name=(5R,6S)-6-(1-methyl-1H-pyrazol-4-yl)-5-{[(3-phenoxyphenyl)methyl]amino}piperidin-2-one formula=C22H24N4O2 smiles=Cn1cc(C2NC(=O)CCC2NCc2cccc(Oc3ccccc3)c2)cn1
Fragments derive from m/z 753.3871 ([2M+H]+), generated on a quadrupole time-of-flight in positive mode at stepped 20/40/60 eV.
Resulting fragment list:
dominant (> 30 %): [183.081, 360.171, 377.198]
intermediate (5–30 %): [361.167]
minor (≤ 5 %): [190.097, 194.117, 277.132, 278.117]
CCS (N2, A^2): 274.4
